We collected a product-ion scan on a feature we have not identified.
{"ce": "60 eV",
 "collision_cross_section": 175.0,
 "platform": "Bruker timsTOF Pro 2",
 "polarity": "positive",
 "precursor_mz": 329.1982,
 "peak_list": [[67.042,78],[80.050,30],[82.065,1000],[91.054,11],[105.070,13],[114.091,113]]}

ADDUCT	[M+H]+
FORMULA	C18H24N4O2
SMILES	COC1CC(C(=O)NCc2ccccc2Cn2cccn2)N(C)C1
NAME	(2S,4S)-4-methoxy-1-methyl-N-({2-[(1H-pyrazol-1-yl)methyl]phenyl}methyl)pyrrolidine-2-carboxamide
